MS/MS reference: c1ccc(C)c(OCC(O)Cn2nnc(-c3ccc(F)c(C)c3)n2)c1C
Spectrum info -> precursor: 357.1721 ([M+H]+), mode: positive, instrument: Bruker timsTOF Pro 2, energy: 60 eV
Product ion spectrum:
30-100%: 77.039,79.055,91.055,105.070,122.053,136.056
5-30%: 103.055,109.045
Ion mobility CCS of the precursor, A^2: 191.5
